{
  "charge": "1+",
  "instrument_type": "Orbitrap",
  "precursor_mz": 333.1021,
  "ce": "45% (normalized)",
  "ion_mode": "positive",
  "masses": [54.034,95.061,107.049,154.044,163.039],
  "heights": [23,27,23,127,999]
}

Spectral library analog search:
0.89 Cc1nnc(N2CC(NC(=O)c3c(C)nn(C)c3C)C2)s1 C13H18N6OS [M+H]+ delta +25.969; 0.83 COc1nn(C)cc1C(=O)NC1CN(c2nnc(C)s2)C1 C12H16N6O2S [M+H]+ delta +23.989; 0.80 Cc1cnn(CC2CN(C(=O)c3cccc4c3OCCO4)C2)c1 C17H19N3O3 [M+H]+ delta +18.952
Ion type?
[M+H]+
Formula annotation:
C15H16N4O3S
Elemental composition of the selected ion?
C15H17N4O3S+
Major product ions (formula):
163.039 C9H7O3+; 154.044 C6H8N3S+
Please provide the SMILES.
O1CCOc2cccc(C(=O)NC3CN(c4nnc(C)s4)C3)c21
